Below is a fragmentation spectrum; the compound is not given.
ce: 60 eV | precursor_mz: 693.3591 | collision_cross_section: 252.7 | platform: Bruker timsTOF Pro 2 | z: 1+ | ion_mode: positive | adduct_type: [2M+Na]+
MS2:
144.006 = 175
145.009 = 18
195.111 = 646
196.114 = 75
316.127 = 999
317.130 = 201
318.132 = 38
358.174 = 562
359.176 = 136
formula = C17H25N3O4
smiles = CNC(=O)C1(COC)CCCN1C(=O)c1cccnc1OC(C)C
